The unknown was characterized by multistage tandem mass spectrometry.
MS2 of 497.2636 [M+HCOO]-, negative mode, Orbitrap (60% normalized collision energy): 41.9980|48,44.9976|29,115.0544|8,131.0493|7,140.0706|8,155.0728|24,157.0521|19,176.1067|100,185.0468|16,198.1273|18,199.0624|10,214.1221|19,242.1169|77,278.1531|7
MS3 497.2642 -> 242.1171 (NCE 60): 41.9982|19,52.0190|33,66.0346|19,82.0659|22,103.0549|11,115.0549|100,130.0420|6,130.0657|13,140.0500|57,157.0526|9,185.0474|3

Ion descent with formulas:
C28H37N2O6- -(C13H21NO4)-> C15H16NO2-
1. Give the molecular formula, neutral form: C27H36N2O4
2. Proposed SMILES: COC(=O)C(CC(C)C)NC(=O)C(Cc1ccccc1)NC(=O)c1ccc(C(C)(C)C)cc1
